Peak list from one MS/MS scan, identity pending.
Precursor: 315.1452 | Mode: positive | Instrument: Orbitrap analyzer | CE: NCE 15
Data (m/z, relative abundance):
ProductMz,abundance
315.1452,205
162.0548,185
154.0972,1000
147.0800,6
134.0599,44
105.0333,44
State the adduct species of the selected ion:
[M+H]+
Formula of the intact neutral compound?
C16H18N4O3
Deduced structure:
O=C(CNC(=O)c1ccccc1)Nc1cnn(C2CCOC2)c1
